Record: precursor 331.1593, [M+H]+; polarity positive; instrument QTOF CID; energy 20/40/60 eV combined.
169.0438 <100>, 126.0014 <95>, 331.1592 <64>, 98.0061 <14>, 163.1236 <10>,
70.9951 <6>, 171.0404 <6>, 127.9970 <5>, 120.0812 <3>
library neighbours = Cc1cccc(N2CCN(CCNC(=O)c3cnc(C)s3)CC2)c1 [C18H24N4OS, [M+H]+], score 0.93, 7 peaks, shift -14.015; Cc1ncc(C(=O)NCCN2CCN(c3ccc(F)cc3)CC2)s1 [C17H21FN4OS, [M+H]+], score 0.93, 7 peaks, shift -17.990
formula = C17H22N4OS
precursor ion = C17H23N4OS+
fragments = 169.0438 C7H9N2OS+; 163.1236 C10H15N2+; 126.0014 C5H4NOS+; 120.0812 C8H10N+; 98.0061 C4H4NS+
smiles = Cc1ncsc1C(=O)NCCN1CCN(c2ccccc2)CC1
name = 4-methyl-N-[2-(4-phenylpiperazin-1-yl)ethyl]-1,3-thiazole-5-carboxamide
